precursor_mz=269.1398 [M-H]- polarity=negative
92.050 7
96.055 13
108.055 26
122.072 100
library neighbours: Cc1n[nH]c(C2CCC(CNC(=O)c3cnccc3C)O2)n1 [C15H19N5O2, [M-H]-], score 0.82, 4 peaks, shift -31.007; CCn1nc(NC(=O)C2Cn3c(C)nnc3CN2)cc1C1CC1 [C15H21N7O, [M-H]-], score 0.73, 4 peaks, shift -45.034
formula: C15H18N4O
fragments: 122.072 C6H8N3-; 108.055 C5H6N3-; 96.055 C4H6N3-; 92.050 C6H6N-
smiles: Cc1nc(C2CCN(C(=O)c3ccccc3C)C2)n[nH]1
instrument: Bruker timsTOF Pro 2
collision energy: 60 eV
ccs: 191.8
